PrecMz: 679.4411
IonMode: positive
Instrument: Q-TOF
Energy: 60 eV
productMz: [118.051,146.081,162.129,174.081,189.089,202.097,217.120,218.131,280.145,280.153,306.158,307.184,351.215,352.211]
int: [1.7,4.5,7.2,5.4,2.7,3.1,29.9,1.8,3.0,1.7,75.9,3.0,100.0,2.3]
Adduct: [2M+Na]+
Formula: C19H28N4O
Smiles: CC(C)c1cc(C(=O)NC(C)C(c2ccccc2)N(C)C)nn1C
Name: N-[1-(dimethylamino)-1-phenylpropan-2-yl]-1-methyl-5-(propan-2-yl)-1H-pyrazole-3-carboxamide
